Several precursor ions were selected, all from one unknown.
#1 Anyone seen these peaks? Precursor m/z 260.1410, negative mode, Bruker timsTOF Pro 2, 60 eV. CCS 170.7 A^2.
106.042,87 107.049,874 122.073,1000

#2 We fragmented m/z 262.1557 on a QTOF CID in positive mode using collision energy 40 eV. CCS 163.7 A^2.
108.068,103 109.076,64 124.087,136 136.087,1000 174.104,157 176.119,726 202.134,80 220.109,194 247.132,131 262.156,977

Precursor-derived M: 261.1483 from 260.1410 as [M-H]-, 261.1484 from 262.1557 as [M+H]+.
Q: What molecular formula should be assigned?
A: C14H19N3O2
Q: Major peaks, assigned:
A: from the [M+H]+ precursor, 220.109 C11H14N3O2+; 176.119 C10H14N3+; 174.104 C10H12N3+; 136.087 C7H10N3+; 124.087 C6H10N3+
Q: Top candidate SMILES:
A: CCc1cc(N2CC(C(=O)O)C(C3CC3)C2)ncn1
